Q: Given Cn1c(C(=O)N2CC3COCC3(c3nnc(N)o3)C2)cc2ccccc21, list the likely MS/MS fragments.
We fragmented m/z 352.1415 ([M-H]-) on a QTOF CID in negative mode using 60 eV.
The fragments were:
BIG PEAKS (>30%): [130.0662]
MID-SIZE PEAKS (5-30%): [116.0512; 128.0499; 180.0705]
SMALL PEAKS (<5%): [108.0462; 115.0426; 195.0896]
CCS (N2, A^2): 185.2
